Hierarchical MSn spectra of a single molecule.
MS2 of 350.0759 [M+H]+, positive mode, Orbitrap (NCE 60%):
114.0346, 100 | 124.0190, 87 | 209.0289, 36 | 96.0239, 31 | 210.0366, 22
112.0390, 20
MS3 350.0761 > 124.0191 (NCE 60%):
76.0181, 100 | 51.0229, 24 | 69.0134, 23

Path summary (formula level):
C19H13FN3OS+ -(C13H10N2S)-> C6H3FNO+
FORMULA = C19H12FN3OS
SMILES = c12ccccc1sc(-c1ccccc1NC(=O)c1ccnc(F)c1)n2
NAME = N-[2-(1,3-benzothiazol-2-yl)phenyl]-2-fluoropyridine-4-carboxamide
